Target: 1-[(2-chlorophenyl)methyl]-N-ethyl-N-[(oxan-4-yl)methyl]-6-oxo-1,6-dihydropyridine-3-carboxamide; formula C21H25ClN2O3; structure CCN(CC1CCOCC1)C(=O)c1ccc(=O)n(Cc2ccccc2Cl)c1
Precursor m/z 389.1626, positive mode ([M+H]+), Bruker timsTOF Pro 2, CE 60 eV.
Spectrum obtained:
[89.040, 0.10] | [90.048, 0.02] | [99.001, 0.05] | [125.016, 1.00]
